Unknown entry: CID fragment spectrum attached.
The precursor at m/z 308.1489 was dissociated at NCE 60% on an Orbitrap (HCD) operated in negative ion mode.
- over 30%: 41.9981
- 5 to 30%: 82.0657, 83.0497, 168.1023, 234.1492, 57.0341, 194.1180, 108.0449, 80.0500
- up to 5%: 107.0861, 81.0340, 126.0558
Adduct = [M-H]-
Formula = C16H23NO5
Groups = carboxylic acid; amide; pyrrolidine
Smiles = O=C(O)C12COCC1CN(C(=O)C1(C3CC3)CCOCC1)C2
